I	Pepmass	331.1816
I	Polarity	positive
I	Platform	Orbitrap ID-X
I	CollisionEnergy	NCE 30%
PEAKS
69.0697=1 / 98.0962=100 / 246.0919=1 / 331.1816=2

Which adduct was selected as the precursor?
[M+H]+
Which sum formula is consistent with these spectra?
C22H22N2O
Candidate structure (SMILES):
CC1CCCN1CCc1cc2cc(-c3ccc(C#N)cc3)ccc2o1
